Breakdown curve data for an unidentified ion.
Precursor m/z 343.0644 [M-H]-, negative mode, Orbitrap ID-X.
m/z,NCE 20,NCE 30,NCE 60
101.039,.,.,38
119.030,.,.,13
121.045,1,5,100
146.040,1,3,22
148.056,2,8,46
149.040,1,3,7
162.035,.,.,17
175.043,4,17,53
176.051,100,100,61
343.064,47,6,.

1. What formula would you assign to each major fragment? 148.056 C9H7FN-; 146.040 C9H5FN-
2. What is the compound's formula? C18H14ClFN2O2
3. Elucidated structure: Cc1c(Cl)cccc1NC(=O)Cc1cc(-c2ccc(F)cc2)on1
